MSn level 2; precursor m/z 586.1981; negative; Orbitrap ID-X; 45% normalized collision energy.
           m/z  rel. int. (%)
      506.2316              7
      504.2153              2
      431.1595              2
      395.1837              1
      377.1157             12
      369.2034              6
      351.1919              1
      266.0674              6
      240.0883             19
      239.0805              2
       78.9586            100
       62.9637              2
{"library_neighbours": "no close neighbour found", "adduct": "[M-H]-", "neutral_mass": "587.2057", "formula": "C26H31FN7O6P", "fragments": "506.2316 C26H29FN7O3-, 78.9586 O3P-", "diagnostic_ions": "78.9586 = metaphosphate", "smiles": "CCN(CCCOc1ccc2c(Nc3cc(CC(=O)Nc4cccc(F)c4)[nH]n3)ncnc2c1)CCOP(=O)(O)O", "name": "Barasertib"}
